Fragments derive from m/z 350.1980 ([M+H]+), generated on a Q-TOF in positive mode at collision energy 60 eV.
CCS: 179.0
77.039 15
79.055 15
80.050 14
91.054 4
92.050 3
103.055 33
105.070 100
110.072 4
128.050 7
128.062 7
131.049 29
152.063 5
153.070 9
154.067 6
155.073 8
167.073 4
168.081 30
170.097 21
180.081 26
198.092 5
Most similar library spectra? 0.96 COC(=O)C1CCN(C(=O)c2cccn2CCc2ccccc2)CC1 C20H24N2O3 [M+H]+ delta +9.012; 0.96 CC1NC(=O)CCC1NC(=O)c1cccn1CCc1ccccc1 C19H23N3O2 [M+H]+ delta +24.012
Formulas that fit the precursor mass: C17H32FNOS2 (-0.6 ppm), C20H23N5O (+1.3 ppm), C15H29FN3O3P (-6.7 ppm), C17H27N5OS (-8.3 ppm); 30 CHNOPSFCl formulas within 10 ppm
Give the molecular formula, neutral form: C20H23N5O
Fragmentation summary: 180.081 C13H10N+; 170.097 C12H12N+; 168.081 C12H10N+; 105.070 C8H9+; 103.055 C8H7+; 80.050 C5H6N+; 79.055 C6H7+; 77.039 C6H5+
Diagnostic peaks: 91.054 = benzyl/tropylium, 77.039 = phenyl
What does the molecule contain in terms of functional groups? amide; benzene ring
Which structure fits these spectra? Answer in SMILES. CN(Cc1nnc2n1CCC2)C(=O)c1cccn1CCc1ccccc1
Compound: N-methyl-1-(2-phenylethyl)-N-({5H,6H,7H-pyrrolo[2,1-c][1,2,4]triazol-3-yl}methyl)-1H-pyrrole-2-carboxamide
